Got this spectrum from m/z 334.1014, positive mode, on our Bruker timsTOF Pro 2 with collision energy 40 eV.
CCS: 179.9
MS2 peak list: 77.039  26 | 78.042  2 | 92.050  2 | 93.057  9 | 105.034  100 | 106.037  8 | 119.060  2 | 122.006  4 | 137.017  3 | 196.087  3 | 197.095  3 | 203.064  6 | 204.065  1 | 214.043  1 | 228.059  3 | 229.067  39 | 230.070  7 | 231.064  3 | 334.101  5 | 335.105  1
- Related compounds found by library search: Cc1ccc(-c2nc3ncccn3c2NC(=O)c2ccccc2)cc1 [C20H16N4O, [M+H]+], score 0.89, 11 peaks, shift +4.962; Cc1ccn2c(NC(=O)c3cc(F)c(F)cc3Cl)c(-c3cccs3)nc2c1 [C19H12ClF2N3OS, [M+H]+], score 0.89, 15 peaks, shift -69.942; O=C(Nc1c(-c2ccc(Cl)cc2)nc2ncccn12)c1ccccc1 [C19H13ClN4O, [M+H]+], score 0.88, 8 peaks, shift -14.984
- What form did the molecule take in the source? [M+H]+
- Exact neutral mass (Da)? 333.0936
- Candidate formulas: C19H15N3OS (+1.6 ppm), C10H24ClN3O3S2 (-1.9 ppm), C10H19Cl2F2N5O (+2.0 ppm), C13H18Cl2FN5 (+5.4 ppm), C8H12F5N7O2 (-9.4 ppm); 73 CHNOPSFCl formulas within 10 ppm
- Predicted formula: C19H15N3OS
- Which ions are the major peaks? 105.034 C7H5O+; 93.057 C6H7N+; 77.039 C6H5+
- Are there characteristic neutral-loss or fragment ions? 105.034 = benzoyl, 77.039 = phenyl
- Which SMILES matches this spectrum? c1(C(=O)Nc2c(-c3cccs3)nc3ccc(C)cn23)ccccc1
- State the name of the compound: N-[6-methyl-2-(thiophen-2-yl)imidazo[1,2-a]pyridin-3-yl]benzamide
